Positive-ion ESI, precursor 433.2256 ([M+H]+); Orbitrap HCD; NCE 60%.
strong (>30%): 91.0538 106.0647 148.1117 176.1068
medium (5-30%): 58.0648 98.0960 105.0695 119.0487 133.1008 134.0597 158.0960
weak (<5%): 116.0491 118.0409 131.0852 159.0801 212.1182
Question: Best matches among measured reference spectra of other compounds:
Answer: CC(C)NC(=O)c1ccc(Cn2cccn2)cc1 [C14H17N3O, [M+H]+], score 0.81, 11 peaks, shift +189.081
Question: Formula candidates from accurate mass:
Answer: C16H35Cl2FN6O2 (+0.2 ppm), C25H28F4N2 (-1.2 ppm), C13H31F2N8O4P (+2.1 ppm), C22H32N4O3S (-2.7 ppm), C21H40Cl2F2S (-2.9 ppm); 62 CHNOPSFCl formulas within 5 ppm
Question: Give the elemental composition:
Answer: C22H32N4O3S
Question: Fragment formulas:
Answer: 176.1068 C11H14NO+; 148.1117 C10H14N+; 91.0538 C7H7+
Question: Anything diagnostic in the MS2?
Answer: 91.0538 = benzyl/tropylium
Question: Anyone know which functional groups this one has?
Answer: amide, sulfonamide, benzene ring, piperidine, pyrazole
Question: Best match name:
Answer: 4-({3,5-DIMETHYL-4-[(4-METHYLPIPERIDIN-1-YL)SULFONYL]-1H-PYRAZOL-1-YL}METHYL)-N-(PROPAN-2-YL)BENZAMIDE
Question: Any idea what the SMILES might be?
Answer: Cc1nn(Cc2ccc(C(=O)NC(C)C)cc2)c(C)c1S(=O)(=O)N1CCC(C)CC1
